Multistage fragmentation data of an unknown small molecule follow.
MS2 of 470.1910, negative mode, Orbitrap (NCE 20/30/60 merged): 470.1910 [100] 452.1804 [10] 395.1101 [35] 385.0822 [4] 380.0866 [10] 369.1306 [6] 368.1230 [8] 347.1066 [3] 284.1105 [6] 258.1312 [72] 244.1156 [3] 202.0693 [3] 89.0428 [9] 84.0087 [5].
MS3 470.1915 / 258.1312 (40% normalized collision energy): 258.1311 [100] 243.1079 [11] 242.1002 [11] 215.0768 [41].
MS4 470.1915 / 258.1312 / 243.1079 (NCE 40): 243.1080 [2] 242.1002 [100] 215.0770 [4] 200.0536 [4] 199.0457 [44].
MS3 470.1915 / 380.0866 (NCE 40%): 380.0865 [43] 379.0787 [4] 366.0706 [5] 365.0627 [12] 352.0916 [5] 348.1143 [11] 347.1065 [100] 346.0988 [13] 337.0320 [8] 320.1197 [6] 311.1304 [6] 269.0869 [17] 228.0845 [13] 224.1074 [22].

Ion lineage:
C27H33ClNO2S-, minus C11H13ClO2 gives C16H20NS-, minus CH3 gives C15H17NS-
C27H33ClNO2S-, minus C5H14O gives C22H19ClNOS-
adduct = [M-H]-
formula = C27H34ClNO2S
class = N-alkylindoles
smiles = CC(C)c1ccc2c(c1)c(SC(C)(C)C)c(CC(C)(C)C(=O)O)n2Cc1ccc(Cl)cc1
